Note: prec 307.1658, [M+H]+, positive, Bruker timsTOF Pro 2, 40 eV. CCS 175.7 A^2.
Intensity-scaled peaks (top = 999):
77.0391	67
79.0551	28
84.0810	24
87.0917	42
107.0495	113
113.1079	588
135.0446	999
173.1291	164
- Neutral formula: C16H22N2O4
- Notes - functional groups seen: carboxylic acid, amide, phenol, tertiary amine, benzene ring, piperazine
- Output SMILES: Cc1ccc(C(=O)N2CCN(C(C)CC(=O)O)CC2)c(O)c1
